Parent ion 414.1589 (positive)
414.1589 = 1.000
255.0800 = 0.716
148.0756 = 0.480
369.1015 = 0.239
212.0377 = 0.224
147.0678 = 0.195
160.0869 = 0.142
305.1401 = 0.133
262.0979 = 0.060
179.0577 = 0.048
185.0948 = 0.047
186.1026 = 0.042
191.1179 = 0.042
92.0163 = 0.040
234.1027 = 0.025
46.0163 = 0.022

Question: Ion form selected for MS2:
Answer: [M+H]+
Question: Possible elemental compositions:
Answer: C20H23N5O3S (-1.3 ppm), C11H25FN9O3PS (-1.6 ppm), C15H26F3N5OS2 (-3.5 ppm); 69 CHNOPSFCl formulas within 5 ppm
Question: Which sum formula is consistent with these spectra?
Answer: C20H23N5O3S
Question: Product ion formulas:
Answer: 369.1015 C18H17N4O3S+, 305.1401 C18H17N4O+, 255.0800 C11H15N2O3S+, 212.0377 C9H10NO3S+, 186.1026 C11H12N3+, 160.0869 C9H10N3+, 148.0756 C9H10NO+, 147.0678 C9H9NO+
Question: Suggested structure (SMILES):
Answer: Cc1cc(-c2cccnc2)nn1CCNC(=O)c1ccc(S(=O)(=O)N(C)C)cc1
Question: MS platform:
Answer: Orbitrap ID-X
Question: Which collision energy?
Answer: NCE 20/45/60 merged
